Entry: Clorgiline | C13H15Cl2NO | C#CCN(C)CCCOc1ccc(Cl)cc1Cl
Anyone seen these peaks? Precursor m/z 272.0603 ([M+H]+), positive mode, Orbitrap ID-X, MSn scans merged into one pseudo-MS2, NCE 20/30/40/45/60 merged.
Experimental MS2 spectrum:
42.034	27	C2H4N+
44.049	23	C2H6N+
68.049	30	C4H6N+
70.065	33	C4H8N+
82.065	82	C5H8N+
110.096	83	C7H12N+
232.029	21	C10H12Cl2NO+
272.061	100	C13H16Cl2NO+
